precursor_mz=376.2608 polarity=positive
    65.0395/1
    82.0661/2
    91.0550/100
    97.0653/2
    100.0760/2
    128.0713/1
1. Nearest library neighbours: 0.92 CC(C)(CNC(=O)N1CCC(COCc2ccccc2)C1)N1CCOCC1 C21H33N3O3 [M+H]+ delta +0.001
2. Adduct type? [M+H]+
3. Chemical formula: C21H33N3O3
4. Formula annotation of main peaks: 91.0550 C7H7+
5. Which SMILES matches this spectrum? CN(C)C1(CNC(=O)N2CCC(COCc3ccccc3)C2)CCOCC1
6. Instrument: Bruker timsTOF Pro 2
7. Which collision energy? 60 eV
